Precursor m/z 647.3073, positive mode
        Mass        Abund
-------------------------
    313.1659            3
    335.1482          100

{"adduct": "[2M+Na]+", "neutral_mass": "312.1586", "formula": "C17H20N4O2", "instrument": "Bruker timsTOF Pro 2", "collision_energy": "20 eV", "ccs": "250.9"}
